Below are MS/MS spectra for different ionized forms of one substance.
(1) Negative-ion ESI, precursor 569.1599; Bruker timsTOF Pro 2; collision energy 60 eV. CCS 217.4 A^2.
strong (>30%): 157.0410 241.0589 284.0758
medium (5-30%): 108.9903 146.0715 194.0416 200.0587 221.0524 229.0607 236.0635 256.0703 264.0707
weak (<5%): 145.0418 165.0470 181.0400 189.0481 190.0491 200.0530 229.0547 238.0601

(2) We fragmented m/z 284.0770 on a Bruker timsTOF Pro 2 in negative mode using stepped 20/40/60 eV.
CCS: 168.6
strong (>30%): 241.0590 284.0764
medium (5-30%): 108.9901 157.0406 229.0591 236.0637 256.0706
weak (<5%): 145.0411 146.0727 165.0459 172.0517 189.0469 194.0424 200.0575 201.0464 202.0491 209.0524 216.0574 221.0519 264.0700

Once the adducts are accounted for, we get 285.0836 from 569.1599 as [2M-H]-; 285.0843 from 284.0770 as [M-H]-.
1. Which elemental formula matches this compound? C11H10F3N5O
2. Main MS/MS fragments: from the [2M-H]- precursor, 264.0707 C11H8F2N5O-; 108.9903 C3F3O-
3. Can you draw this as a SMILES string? O=C(CC(F)(F)F)Nc1ccc(Cc2nnn[nH]2)cc1
4. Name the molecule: 3,3,3-trifluoro-N-{4-[(1H-1,2,3,4-tetrazol-5-yl)methyl]phenyl}propanamide
